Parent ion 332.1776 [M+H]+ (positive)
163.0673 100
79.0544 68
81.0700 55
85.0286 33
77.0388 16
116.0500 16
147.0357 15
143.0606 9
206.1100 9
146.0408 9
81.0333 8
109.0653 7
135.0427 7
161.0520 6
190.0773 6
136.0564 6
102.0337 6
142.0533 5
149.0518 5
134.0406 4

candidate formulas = C18H22FN3O2 (+2.2 ppm), C12H27ClFN3O4 (+8.8 ppm), C11H27FN3O5P (+9.3 ppm), C9H26ClN7O4 (-9.5 ppm); 36 CHNOPSFCl formulas within 10 ppm
formula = C18H22FN3O2
smiles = N#Cc1ccc(N2CCN(C(=O)CCC3CCCO3)CC2)c(F)c1
instrument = Bruker timsTOF Pro 2
collision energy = 60 eV
ccs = 185.2
